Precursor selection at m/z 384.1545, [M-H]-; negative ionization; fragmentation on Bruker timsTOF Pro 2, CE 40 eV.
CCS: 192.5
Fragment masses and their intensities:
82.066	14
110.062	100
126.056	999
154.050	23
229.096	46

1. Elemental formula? C18H22F3N3O3
2. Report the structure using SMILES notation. O=C(O)C1CCCN1CC(=O)N1CCN(c2cccc(C(F)(F)F)c2)CC1
